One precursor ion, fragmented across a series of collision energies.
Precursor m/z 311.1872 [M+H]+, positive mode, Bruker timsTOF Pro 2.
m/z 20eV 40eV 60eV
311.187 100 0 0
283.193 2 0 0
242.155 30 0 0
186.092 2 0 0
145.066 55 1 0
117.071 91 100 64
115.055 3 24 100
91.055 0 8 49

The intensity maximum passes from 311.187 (C18H23N4O+) at low energy to 115.055 (C9H7+) at high energy.
FRAGMENTS: 242.155 C16H20NO+, 145.066 C10H9O+, 117.071 C9H9+, 115.055 C9H7+, 91.055 C7H7+
FORMULA: C18H22N4O
SMILES: O=C(N1CCCC(Cn2cncn2)C1)C1(c2ccccc2)CC1
